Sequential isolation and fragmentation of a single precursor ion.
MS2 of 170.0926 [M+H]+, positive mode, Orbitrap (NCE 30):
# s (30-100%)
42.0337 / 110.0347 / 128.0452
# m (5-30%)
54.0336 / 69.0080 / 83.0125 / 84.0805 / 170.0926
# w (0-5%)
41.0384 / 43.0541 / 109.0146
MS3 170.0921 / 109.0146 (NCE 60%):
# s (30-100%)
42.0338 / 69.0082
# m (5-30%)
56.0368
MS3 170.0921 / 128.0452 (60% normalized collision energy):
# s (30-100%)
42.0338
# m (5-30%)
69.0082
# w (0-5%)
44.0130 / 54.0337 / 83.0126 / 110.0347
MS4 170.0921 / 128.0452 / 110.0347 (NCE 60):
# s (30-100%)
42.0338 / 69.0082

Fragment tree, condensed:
C7H12N3O2+, minus C3H6 gives C4H6N3O2+, minus H2O gives C4H4N3O+
1. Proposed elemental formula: C7H11N3O2
2. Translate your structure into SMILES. n1(C(C)C)nnc(C(=O)O)c1C
